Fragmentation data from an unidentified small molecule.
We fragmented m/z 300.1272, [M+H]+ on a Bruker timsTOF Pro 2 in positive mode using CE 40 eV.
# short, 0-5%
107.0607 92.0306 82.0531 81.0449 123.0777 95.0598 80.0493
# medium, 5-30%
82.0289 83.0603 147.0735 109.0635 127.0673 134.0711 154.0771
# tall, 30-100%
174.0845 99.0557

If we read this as [M+H]+, the neutral should be 300.1272 - 1.0073 = 299.1199 Da.
Of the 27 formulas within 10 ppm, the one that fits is C12H15F2N5O2 (+1.8 ppm, RDBE 7).
Interpretation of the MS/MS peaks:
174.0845 C7H10F2N3+, loss of C5H6N2O2
154.0771 C7H9FN3+, loss of C5H7FN2O2
134.0711 C7H8N3+, loss of C5H8F2N2O2
107.0607 C6H7N2+, loss of C6H9F2N3O2
99.0557 C4H7N2O+, loss of C8H9F2N3O
83.0603 C4H7N2+, loss of C8H9F2N3O2
82.0289 C4H4NO+, loss of C8H12F2N4O
Identification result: 2-{[1-(2,2-difluoroethyl)-1H-pyrazol-4-yl]amino}-N-(3-methyl-1,2-oxazol-5-yl)propanamide (C12H15F2N5O2) with SMILES Cc1cc(NC(=O)C(C)Nc2cnn(CC(F)F)c2)on1.
